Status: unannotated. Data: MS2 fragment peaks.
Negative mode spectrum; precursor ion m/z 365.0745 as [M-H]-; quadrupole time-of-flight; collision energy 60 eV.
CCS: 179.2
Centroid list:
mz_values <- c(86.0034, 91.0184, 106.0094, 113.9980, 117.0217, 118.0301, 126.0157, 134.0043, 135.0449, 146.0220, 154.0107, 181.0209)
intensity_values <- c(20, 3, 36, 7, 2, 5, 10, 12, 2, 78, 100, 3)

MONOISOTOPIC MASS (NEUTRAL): 366.0827. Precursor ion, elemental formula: C17H12F3N2O4-. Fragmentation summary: 154.0107 C7H2F2NO-; 146.0220 C6H3F3N-; 134.0043 C7HFNO-; 126.0157 C6H2F2N-; 118.0301 C7H4NO-; 106.0094 C6HFN-; 86.0034 C6N-. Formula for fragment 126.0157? C6H2F2N-. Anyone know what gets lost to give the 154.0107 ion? C10H10FNO3. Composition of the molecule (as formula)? C17H13F3N2O4. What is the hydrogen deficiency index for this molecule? 11. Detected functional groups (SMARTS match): amide, benzene ring, aryl fluoride. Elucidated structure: c1cc(F)c(F)c(F)c1NC(=O)CNC(=O)c1cccc2c1OCCO2.
